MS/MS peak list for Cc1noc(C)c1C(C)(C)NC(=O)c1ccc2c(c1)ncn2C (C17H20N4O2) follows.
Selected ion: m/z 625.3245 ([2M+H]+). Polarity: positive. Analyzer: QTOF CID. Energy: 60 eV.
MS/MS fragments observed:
Big peaks: 176.0827
Mid-size peaks: 138.0920,159.0563,313.1668
Small peaks: 133.0768,216.1124
Ion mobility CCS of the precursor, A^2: 241.9
